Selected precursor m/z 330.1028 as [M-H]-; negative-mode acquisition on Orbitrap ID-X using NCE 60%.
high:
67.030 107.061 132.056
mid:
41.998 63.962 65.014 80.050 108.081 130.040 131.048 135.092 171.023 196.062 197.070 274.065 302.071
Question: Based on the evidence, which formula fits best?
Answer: C15H17N5O2S
Question: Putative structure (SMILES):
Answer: C1CCC1Cn1nccc1S(=O)(=O)Nc1cccc2cn[nH]c12
